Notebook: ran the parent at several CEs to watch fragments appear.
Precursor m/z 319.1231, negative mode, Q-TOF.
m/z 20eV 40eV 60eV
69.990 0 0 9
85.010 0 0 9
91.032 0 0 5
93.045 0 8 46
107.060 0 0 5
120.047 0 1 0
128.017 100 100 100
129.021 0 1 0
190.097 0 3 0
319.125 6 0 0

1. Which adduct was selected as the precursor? [M-H]-
2. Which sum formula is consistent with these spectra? C15H20N4O2S
3. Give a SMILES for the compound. Cc1sc(=O)n(CCC(=O)NCCNc2ccccn2)c1C
